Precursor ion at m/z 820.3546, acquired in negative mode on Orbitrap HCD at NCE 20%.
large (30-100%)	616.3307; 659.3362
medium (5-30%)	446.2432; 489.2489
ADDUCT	[M+HCOO]-
FORMULA	C40H53N7O5S2
SMILES	c1ccccc1CC(CCC(Cc1ccccc1)NC(=O)OCc1cncs1)NC(=O)C(CCN1CCOCC1)NC(=O)N(C)Cc1csc(C(C)C)n1
NAME	Cobicistat
